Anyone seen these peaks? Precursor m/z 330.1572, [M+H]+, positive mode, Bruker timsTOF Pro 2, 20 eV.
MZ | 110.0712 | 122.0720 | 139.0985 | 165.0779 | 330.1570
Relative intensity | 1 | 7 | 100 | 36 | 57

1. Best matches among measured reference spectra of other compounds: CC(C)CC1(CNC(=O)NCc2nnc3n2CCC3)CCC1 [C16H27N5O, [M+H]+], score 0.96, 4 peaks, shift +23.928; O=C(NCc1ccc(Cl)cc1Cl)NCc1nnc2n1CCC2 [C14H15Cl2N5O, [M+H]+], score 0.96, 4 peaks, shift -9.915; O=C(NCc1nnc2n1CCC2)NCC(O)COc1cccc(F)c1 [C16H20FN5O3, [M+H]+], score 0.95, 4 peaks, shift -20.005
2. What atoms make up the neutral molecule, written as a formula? C16H19N5O3
3. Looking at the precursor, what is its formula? C16H20N5O3+
4. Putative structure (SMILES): O=C(NCc1nnc2n1CCC2)NCC1COc2ccccc2O1
